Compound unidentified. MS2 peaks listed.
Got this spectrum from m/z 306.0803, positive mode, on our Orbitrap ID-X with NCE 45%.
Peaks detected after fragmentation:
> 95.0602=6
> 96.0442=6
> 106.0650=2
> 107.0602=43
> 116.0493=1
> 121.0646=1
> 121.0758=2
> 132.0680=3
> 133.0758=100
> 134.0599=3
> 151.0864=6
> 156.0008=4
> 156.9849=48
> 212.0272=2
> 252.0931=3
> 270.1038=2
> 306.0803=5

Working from [M+H]+: M = 306.0803 - 1.0073 = 305.0730 Da.
Taking C15H13ClFN3O from the 23 candidates at 5 ppm (-0.3 ppm error, RDBE 10).
Breaking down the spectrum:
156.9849 C7H3ClFO+, loss of C8H11N3
156.0008 C7H4ClFN+, loss of C8H10N2O
133.0758 C8H9N2+, loss of C7H5ClFNO
107.0602 C6H7N2+, loss of C9H7ClFNO
95.0602 C5H7N2+, loss of C10H7ClFNO
Putative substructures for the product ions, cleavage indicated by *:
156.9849 *C(=O)c1ccc(F)cc1Cl
133.0758 *C1CN(c2ccccn2)C1
95.0602 *N(*)c1ccccn1
Spectrum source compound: c1c(F)ccc(C(=O)NC2CN(c3ccccn3)C2)c1Cl, C15H13ClFN3O.
